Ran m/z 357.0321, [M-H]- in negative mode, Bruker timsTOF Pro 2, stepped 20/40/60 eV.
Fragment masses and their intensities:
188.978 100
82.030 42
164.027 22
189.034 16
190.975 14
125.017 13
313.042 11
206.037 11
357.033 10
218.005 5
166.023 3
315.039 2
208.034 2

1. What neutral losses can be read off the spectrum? CO2 (carbon dioxide) to 313.042
2. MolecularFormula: C14H15ClN2O5S
3. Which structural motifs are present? carboxylic acid; sulfonamide; benzene ring; aryl chloride
4. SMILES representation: Cc1cc(CN(C)S(=O)(=O)c2cc(Cl)cc(C(=O)O)c2C)no1
